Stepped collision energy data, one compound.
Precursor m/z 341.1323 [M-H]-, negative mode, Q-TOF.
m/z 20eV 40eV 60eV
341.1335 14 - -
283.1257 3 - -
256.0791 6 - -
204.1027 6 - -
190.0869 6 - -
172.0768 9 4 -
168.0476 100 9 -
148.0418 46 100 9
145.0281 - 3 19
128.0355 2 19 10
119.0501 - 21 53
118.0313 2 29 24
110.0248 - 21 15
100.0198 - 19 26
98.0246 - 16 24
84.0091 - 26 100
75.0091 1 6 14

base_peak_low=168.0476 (C5H8F2NO3-); base_peak_high=84.0091 (C3H2NO2-)
1. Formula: C16H20F2N2O4
2. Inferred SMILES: CCN1C(=O)COC(C(=O)NCC(F)(F)CO)C1c1ccccc1
